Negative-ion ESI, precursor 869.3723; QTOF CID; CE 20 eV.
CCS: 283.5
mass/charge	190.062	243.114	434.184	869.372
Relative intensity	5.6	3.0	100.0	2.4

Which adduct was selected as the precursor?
[2M-H]-
Write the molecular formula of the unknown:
C23H25N5O4
Main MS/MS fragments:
434.184 C23H24N5O4-, 243.114 C14H15N2O2-, 190.062 C9H8N3O2-
Rings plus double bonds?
14
What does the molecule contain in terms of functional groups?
ester, amide, methoxy, urea, benzene ring, pyrazole
Any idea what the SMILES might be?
COC(=O)c1n[nH]c2ccc(NC(=O)C3(NC(=O)NCc4ccccc4)CCCC3)cc12
